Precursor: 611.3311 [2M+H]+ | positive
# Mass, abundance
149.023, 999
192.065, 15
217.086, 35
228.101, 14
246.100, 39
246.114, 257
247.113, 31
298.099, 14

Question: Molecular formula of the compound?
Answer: C17H23NO4
Question: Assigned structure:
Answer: CCCOC1CCCN(C(=O)c2cccc(C(=O)O)c2)CC1
Question: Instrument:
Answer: Bruker timsTOF Pro 2
Question: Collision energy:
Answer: 60 eV
Question: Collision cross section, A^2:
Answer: 244.0
